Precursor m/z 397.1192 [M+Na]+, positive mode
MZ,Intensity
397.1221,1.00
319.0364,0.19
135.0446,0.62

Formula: C19H22N2O4S
Anyone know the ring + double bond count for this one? 10
Translate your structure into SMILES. COc1ccc(NS(=O)(=O)CCc2ccccc2)cc1N1CCCC1=O
Instrument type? Orbitrap ID-X
CE: 20% (normalized)
